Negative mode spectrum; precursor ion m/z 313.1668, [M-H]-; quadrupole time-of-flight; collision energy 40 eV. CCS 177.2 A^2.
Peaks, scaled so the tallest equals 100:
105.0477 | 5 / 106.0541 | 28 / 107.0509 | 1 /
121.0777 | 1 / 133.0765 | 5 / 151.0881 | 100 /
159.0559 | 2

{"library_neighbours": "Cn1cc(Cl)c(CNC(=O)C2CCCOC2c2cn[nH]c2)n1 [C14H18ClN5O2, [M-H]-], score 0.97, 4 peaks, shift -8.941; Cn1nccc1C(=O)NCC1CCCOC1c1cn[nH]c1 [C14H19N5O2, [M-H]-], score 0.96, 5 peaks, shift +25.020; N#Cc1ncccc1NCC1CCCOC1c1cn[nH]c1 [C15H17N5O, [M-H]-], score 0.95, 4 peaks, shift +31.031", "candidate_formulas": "C17H22N4O2 (-0.6 ppm), C10H22N10S (-2.8 ppm), C11H28Cl2N6 (-3.7 ppm), C16H27ClN2O2 (-6.5 ppm), C9H27ClN8S (-8.6 ppm); 28 CHNOPSFCl formulas within 10 ppm", "formula": "C17H22N4O2", "smiles": "CCc1cnccc1CNC(=O)C1CCCOC1c1cn[nH]c1"}
